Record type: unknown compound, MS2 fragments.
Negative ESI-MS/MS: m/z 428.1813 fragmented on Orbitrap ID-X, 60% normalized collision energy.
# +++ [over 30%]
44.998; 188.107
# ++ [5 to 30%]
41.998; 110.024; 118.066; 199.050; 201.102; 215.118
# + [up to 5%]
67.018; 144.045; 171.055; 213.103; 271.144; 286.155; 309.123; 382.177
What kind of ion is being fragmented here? [M+HCOO]-
What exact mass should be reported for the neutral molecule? 383.1845
Predicted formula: C21H25N3O4
Elucidated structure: CCCC(=O)Nc1ccc2c(c1)CN(C(=O)c1ccco1)C(C(=O)N(C)C)C2
What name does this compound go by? 7-BUTANAMIDO-2-(FURAN-2-CARBONYL)-N,N-DIMETHYL-1,2,3,4-TETRAHYDROISOQUINOLINE-3-CARBOXAMIDE
